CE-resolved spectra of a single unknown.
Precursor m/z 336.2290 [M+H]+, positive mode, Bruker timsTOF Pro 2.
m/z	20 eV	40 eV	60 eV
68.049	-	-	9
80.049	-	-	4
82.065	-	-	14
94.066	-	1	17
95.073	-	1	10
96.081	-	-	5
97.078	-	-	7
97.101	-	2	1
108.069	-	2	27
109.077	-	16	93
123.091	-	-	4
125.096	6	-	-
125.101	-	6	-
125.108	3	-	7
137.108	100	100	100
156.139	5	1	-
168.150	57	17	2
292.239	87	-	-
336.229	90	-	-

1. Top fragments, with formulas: 292.239 C17H30N3O+, 168.150 C9H18N3+, 137.108 C8H13N2+, 109.077 C6H9N2+, 108.069 C6H8N2+, 94.066 C6H8N+
2. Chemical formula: C18H29N3O3
3. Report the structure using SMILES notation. CCn1nc(C)c(CN(C)C(=O)C2(C(=O)O)C(C)(C)C2(C)C)c1C
